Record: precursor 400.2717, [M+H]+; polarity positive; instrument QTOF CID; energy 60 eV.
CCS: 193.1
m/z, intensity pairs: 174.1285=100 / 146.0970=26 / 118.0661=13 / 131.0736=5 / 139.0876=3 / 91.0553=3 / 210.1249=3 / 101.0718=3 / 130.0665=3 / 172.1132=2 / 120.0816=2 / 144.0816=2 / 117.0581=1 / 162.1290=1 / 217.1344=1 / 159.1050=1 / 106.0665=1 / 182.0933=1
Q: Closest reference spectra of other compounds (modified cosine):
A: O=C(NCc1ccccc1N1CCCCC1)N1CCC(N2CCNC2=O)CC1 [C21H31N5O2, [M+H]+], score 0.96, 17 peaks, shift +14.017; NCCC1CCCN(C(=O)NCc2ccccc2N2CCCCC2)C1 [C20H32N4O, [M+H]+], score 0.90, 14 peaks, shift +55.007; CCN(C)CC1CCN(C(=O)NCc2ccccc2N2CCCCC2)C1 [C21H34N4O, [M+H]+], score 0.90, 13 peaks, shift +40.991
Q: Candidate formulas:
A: C17H36F3N5S (+0.2 ppm), C21H38ClN3O2 (-2.1 ppm), C22H33N5O2 (+2.5 ppm), C19H37ClF3N3 (+4.0 ppm); 32 CHNOPSFCl formulas within 10 ppm
Q: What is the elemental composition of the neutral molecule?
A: C22H33N5O2
Q: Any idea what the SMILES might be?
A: C(=O)(NCc1ccccc1N1CCCCC1)N1CCC(N2CCCNC2=O)CC1
